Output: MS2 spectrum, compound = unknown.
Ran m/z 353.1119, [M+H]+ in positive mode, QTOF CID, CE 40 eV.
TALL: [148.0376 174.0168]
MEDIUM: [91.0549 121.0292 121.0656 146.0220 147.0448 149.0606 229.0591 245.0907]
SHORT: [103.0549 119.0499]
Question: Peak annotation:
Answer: 245.0907 C11H12F3N2O+; 229.0591 C10H8F3N2O+; 174.0168 C7H3F3NO+; 148.0376 C6H5F3N+; 146.0220 C6H3F3N+
Question: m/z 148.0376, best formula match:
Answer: C6H5F3N+
Question: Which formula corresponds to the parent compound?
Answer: C17H15F3N2O3
Question: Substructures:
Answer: amide, benzene ring, pyridine, trifluoromethyl
Question: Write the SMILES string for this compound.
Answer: CN(CC1COc2ccccc2O1)C(=O)c1ccncc1C(F)(F)F
Question: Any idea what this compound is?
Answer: N-[(2,3-dihydro-1,4-benzodioxin-2-yl)methyl]-N-methyl-3-(trifluoromethyl)pyridine-4-carboxamide
